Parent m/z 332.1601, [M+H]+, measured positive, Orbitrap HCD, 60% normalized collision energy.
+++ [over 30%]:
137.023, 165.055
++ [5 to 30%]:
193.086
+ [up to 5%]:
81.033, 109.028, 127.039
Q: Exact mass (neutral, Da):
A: 331.1532
Q: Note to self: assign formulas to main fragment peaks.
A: 193.086 C11H13O3+, 165.055 C9H9O3+
Q: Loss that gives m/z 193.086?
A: C6H9N3O
Q: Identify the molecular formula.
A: C17H21N3O4
Q: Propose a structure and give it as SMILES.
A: CCOc1ccc(C(=O)NCCn2ncccc2=O)cc1OCC
